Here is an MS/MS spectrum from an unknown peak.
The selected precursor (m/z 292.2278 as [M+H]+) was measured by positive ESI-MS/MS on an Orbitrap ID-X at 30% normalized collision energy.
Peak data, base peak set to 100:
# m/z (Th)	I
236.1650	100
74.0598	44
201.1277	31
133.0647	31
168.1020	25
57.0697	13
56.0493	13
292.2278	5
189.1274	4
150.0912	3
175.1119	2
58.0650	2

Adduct [M+H]+ -> M = 292.2278 - 1.0073 = 291.2205 Da
Formula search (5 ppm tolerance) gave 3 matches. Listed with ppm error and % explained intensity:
C11H29N7S 0.0 ppm, 57%
C15H30FNO3 -1.5 ppm, 27%
C18H29NO2 +2.4 ppm, 88%
Under C18H29NO2, m/z 74.0598 reads as C3H8NO+; under C11H29N7S it has no valid formula.
We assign C18H29NO2, which fits the MS/MS peaks best (+2.4 ppm; RDBE = 5).
So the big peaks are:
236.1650 C14H22NO2+, loss of butene (C4H8)
201.1277 C14H17O+, loss of C4H13NO
168.1020 C9H14NO2+, loss of C9H16
133.0647 C9H9O+, loss of C9H21NO
74.0598 C3H8NO+, loss of C15H22O
Which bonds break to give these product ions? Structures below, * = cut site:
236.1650 *NCC(O)COc1ccccc1C1CCCC1
201.1277 *CC(*)COc1ccccc1C1CCCC1
168.1020 *NCC(O)COc1ccccc1*
74.0598 *CC(O)CN*
This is penbutolol (C18H29NO2): CC(C)(C)NCC(O)COc1ccccc1C1CCCC1
